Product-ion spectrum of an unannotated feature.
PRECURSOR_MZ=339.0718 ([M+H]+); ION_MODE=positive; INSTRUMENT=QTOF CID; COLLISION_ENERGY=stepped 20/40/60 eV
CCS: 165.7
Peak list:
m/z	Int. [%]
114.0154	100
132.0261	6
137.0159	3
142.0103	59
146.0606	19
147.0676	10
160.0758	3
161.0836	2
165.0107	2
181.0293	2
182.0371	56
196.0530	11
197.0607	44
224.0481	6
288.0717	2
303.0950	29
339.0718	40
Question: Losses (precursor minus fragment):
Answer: ClH (hydrogen chloride) to 303.0950
Question: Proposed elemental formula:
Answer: C16H13ClF2N2O2
Question: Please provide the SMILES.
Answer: COc1ccc(Cl)c2c1N(C(=O)c1ncc(F)cc1F)CCC2
